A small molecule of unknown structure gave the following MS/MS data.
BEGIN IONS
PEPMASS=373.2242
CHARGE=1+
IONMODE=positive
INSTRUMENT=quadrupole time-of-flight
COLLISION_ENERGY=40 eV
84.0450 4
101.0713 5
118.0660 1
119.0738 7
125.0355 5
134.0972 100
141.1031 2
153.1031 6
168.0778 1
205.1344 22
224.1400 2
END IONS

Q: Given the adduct [M+H]+, what is the neutral mass? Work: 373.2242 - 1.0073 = 372.2169 Da.
Formula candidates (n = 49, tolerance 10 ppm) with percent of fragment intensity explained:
C17H29FN4O4 -1.0 ppm, 100%
C20H28N4O3 +2.1 ppm, 100%
C15H29ClN8O +4.4 ppm, 100%
C14H29N8O2P +4.9 ppm, 100%
C13H25FN10O2 +6.2 ppm, 100%
Result: C20H28N4O3 (+2.1 ppm, RDBE 9). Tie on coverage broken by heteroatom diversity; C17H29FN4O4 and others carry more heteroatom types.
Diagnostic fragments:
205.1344 C12H17N2O+, loss of C8H12N2O2
153.1031 C8H13N2O+, loss of C12H16N2O2
134.0972 C9H12N+, loss of C11H17N3O3
119.0738 C8H9N+, loss of C12H20N3O3
101.0713 C4H9N2O+, loss of C16H20N2O2
Explained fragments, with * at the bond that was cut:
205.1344 *CN(C)CC(=O)Nc1ccccc1CC
119.0738 *Nc1ccccc1CC
We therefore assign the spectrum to CCc1ccccc1NC(=O)CN(C)CC(=O)Nc1cc(C(C)(C)C)no1, a compound of formula C20H28N4O3.
